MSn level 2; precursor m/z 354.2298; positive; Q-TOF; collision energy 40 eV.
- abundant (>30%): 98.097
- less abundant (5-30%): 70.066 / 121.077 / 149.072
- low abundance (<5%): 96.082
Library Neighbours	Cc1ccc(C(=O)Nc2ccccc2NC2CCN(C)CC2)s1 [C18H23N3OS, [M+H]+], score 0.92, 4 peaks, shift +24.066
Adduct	[M+H]+
Neutral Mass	353.2216
Candidate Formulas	C20H27N5O (+2.7 ppm), C16H33ClFN3O2 (-5.7 ppm), C14H32ClN5O3 (+8.9 ppm); 21 CHNOPSFCl formulas within 10 ppm
Formula	C20H27N5O
Smiles	CN1CCC(Nc2ccccc2NC(=O)C2CC2c2cnn(C)c2)CC1
